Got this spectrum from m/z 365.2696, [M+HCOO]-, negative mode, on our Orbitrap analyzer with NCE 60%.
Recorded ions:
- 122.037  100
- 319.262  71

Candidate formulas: C21H36O2 (-0.4 ppm), C16H37ClN4 (+2.3 ppm), C14H36N6S (-2.6 ppm), C18H37FO3 (-4.0 ppm), C14H33FN6O (+4.4 ppm)
Empirical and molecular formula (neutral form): C21H36O2
State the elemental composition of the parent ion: C22H37O4-
What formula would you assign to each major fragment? 122.037 C7H6O2-
What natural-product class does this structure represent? Polyketides; Aromatic polyketides
Which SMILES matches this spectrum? CCCCCCCCCCCCCCCc1cccc(O)c1O
Record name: 3-Pentadecylcatechol
Natural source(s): Gluta usitata
